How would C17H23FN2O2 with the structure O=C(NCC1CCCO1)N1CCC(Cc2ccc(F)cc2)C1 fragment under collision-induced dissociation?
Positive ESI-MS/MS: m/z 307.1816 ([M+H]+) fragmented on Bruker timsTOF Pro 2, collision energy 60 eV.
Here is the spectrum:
over 30%: 109.046 [C7H6F+]. 5 to 30%: 83.030; 115.055; 123.061 [C8H8F+]; 133.046 [C9H6F+]; 135.061 [C9H8F+]; 146.053 [C10H7F+]. up to 5%: 148.069 [C10H9F+].
Collision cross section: 175.2
